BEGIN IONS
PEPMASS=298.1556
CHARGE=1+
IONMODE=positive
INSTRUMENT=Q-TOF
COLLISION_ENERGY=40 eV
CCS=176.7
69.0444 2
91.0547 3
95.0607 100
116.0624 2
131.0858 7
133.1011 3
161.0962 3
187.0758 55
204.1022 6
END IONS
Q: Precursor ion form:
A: [M+H]+
Q: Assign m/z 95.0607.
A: C5H7N2+
Q: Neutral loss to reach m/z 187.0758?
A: C5H9N3
Q: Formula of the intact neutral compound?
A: C17H19N3O2
Q: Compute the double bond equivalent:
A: 10
Q: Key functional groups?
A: amide, benzene ring, furan, imidazole
Q: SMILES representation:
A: Cc1ccc(C)c2c(C)c(C(=O)NC(C)c3ncc[nH]3)oc12
Q: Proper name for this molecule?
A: N-[(1R)-1-(1H-imidazol-2-yl)ethyl]-3,4,7-trimethyl-1-benzofuran-2-carboxamide
